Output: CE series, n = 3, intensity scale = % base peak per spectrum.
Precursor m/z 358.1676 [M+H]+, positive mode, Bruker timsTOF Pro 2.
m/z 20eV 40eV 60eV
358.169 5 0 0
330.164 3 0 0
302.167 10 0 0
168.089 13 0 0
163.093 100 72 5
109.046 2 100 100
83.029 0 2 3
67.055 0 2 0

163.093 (C11H12F+) is most intense at low collision energy but is overtaken by 109.046 (C7H6F+) at high collision energy.
Annotated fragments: 163.093 C11H12F+, 109.046 C7H6F+
State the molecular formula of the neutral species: C18H20FN5O2
Translate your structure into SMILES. NC(=O)c1cn(C2CN(C(=O)C3(c4ccc(F)cc4)CCCC3)C2)nn1
